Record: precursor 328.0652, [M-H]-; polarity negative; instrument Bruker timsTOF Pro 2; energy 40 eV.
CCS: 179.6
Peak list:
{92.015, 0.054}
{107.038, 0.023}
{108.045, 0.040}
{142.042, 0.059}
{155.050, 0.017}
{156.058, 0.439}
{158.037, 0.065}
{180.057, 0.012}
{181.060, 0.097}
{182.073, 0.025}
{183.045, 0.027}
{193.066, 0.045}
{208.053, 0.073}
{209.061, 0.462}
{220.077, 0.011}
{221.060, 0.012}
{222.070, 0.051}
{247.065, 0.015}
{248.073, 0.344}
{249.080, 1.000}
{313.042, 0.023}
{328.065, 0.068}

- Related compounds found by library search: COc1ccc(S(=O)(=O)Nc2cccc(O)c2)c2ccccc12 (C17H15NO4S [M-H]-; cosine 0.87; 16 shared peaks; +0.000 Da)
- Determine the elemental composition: C17H15NO4S
- Rings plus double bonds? 11
- Please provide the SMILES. c12ccc(S(=O)(=O)Nc3cccc(O)c3)cc1ccc(OC)c2
